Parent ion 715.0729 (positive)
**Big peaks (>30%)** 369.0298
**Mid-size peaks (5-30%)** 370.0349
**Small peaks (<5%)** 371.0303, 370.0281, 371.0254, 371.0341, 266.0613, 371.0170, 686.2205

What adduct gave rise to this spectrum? [2M+Na]+
Deduce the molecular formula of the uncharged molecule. C11H14N4O5S2
Calculated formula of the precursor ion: C22H28N8NaO10S4+
Instrument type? Bruker timsTOF Pro 2
Collision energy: stepped 20/40/60 eV
Collision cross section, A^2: 235.4
